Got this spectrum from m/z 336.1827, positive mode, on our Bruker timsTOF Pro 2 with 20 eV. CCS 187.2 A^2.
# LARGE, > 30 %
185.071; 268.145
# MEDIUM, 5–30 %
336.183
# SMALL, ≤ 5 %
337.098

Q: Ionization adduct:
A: [M+H]+
Q: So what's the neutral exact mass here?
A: 335.1746
Q: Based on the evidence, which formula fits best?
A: C19H21N5O
Q: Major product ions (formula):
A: 268.145 C16H18N3O+; 185.071 C11H9N2O+
Q: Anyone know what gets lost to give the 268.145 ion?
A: C3H4N2
Q: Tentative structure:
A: Cc1cnn(-c2ccc(C(=O)N3CCCC3Cn3cccn3)cc2)c1
